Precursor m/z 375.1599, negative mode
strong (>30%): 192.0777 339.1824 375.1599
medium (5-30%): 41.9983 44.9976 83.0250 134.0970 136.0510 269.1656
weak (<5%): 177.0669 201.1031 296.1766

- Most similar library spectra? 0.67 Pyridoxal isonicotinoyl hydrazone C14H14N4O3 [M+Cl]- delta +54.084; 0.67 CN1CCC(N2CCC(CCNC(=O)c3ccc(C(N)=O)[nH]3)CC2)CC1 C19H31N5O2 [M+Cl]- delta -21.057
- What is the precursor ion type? [M+Cl]-
- what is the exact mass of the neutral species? 340.1899
- Which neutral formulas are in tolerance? C12H24N10S (-0.3 ppm), C16H25FN4O3 (-1.7 ppm), C19H24N4O2 (+1.7 ppm), C15H29FO7 (+2.3 ppm), C17H29N2O3P (-3.2 ppm); 18 CHNOPSFCl formulas within 5 ppm
- Determine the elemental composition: C19H24N4O2
- Please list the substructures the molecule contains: amide, benzene ring, piperidine
- Annotated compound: 1-(6-OXO-1,6-DIHYDROPYRIDAZIN-4-YL)-N-[3-(PROPAN-2-YL)PHENYL]PIPERIDINE-3-CARBOXAMIDE
- Elucidated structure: CC(C)c1cccc(NC(=O)C2CCCN(c3cn[nH]c(=O)c3)C2)c1
- Which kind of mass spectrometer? Orbitrap ID-X, MSn scans merged into one pseudo-MS2
- CE: merged NCE 15/20/40/60
